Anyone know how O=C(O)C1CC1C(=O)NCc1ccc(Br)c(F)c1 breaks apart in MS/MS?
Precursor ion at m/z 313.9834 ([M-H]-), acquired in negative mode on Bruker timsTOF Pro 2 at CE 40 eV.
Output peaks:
78.917 100
121.033 52 C7H4FN-
143.051 20
182.937 4
190.066 52
225.992 4
Collision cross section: 181.1
